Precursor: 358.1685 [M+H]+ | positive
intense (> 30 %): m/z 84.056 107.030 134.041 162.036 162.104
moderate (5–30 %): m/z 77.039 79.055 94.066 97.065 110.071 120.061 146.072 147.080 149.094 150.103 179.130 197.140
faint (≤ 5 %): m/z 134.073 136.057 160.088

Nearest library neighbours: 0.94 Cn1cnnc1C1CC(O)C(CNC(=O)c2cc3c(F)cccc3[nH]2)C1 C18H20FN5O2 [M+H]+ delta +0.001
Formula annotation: C18H20FN5O2
For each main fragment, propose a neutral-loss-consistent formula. 162.036 C9H5FNO+; 134.041 C8H5FN+; 84.056 C3H6N3+; 79.055 C6H7+; 77.039 C6H5+
Which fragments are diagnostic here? 77.039 = phenyl
In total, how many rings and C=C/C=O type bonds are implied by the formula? 11
Functional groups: amide, alcohol, benzene ring, indole, aryl fluoride
SMILES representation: Cn1cnnc1C1CC(O)C(CNC(=O)c2cc3cc(F)ccc3[nH]2)C1
Which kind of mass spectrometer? Bruker timsTOF Pro 2
Collision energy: 60 eV
CCS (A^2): 188.6
